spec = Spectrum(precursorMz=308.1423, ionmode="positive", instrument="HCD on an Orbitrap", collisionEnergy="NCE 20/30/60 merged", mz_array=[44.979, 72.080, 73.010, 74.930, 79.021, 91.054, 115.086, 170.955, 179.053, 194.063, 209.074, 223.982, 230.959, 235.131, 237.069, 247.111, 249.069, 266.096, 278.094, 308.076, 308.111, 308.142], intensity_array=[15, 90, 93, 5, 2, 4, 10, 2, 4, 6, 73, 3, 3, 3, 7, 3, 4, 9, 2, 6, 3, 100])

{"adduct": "[M+H]+", "neutral_mass": "307.1354", "precursor_ion": "C15H22N3O2S+", "fragments": "266.096 C12H16N3O2S+; 249.069 C12H13N2O2S+; 237.069 C11H13N2O2S+; 209.074 C10H13N2OS+; 194.063 C10H12NOS+; 91.054 C7H7+; 72.080 C4H10N+; 44.979 CHS+", "neutral_losses": "C3H6 (propene) to 266.096", "formula": "C15H21N3O2S", "rdbe": "7", "groups": "ester; tertiary amine; aniline nitrogen; benzene ring", "smiles": "CCCN1CNC(=S)N(c2ccc(C(=O)OCC)cc2)C1", "name": "ethyl 4-(5-propyl-2-thioxo-1,3,5-triazinan-1-yl)benzoate"}
